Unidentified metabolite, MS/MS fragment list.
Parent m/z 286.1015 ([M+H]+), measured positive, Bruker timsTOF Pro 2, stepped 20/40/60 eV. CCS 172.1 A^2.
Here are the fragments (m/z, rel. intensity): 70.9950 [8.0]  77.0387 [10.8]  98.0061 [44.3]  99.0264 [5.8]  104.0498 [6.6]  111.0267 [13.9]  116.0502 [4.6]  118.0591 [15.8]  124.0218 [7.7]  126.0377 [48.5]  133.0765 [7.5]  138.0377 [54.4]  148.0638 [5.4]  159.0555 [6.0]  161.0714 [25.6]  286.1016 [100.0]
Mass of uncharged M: 285.0936. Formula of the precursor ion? C15H16N3OS+. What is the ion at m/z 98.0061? C4H4NS+. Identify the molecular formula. C15H15N3OS. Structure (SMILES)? O=C1NCc2c(NCc3scnc3C3CC3)cccc21. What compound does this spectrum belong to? 4-{[(4-cyclopropyl-1,3-thiazol-5-yl)methyl]amino}-2,3-dihydro-1H-isoindol-1-one.
